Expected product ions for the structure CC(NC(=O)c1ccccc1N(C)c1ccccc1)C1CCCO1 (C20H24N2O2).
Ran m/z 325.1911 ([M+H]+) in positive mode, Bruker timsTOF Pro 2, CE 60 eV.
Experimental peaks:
77.039:2
92.026:3
166.065:5
167.073:38
180.081:4
195.068:100
209.084:3
210.092:21
